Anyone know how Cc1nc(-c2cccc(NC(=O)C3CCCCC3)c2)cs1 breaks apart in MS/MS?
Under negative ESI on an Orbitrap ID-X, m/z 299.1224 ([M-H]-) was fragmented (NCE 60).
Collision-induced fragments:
mz = [107.037, 148.022, 189.048, 258.095, 299.122];
intensity = [0.098, 0.412, 1.000, 0.164, 0.175];
